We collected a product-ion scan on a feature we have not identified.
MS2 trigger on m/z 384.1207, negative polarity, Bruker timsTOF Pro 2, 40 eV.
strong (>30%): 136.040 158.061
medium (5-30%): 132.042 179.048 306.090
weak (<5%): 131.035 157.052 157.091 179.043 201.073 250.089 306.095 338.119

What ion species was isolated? [M+HCOO]-. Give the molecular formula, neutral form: C18H17N3O4. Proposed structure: Cc1cc([N+](=O)[O-])ccc1C(=O)NC(C)c1ccc2c(c1)CC(=O)N2.
